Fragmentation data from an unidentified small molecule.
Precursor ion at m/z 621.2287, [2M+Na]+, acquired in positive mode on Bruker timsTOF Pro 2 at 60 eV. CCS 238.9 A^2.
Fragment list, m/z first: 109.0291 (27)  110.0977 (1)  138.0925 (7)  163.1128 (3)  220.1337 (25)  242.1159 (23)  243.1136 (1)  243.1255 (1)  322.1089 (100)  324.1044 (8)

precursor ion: C28H42N2NaO8S2+
formula: C14H21NO4S
rdbe: 5
smiles: Cc1ccc(C(=O)N(C)C2CCCCC2S(C)(=O)=O)o1
name: N-(2-methanesulfonylcyclohexyl)-N,5-dimethylfuran-2-carboxamide
